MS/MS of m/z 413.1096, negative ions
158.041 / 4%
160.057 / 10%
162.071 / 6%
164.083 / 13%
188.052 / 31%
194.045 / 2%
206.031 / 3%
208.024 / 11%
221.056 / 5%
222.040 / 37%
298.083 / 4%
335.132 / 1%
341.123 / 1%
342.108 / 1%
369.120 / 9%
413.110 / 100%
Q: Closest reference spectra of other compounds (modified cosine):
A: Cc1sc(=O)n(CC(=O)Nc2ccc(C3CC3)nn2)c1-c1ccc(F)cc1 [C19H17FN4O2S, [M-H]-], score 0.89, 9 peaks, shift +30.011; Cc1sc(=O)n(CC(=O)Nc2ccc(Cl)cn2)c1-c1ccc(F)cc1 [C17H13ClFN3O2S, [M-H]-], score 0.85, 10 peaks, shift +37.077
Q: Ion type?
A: [M-H]-
Q: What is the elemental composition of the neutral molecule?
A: C20H19FN4O3S
Q: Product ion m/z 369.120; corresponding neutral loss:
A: CO2
Q: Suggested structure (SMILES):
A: Cc1sc(=O)n(CC(=O)Nc2cc(C(=O)N(C)C)ccn2)c1-c1ccc(F)cc1
Q: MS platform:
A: Bruker timsTOF Pro 2
Q: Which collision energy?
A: stepped 20/40/60 eV
Q: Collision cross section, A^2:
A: 199.1
